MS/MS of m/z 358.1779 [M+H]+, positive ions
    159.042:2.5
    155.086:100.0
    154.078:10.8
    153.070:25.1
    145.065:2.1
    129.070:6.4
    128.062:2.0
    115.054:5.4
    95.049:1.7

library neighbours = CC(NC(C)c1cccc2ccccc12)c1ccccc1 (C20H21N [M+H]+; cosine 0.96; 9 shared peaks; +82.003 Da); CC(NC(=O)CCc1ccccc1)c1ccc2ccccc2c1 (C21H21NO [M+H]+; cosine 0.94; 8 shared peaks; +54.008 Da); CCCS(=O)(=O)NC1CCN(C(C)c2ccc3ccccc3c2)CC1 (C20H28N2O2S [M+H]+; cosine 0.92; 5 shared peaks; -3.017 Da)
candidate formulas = C18H28ClNO4 (-0.2 ppm), C22H22F3N (+0.5 ppm), C13H25F2N3O6 (-1.5 ppm), C15H29ClFNO5 (-3.4 ppm); 28 CHNOPSFCl formulas within 5 ppm
formula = C22H22F3N
fragments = 155.086 C12H11+; 154.078 C12H10+; 153.070 C12H9+
smiles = CC(NCCCc1cccc(C(F)(F)F)c1)c1cccc2ccccc12
name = Cinacalcet
instrument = Orbitrap ID-X
collision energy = NCE 60%
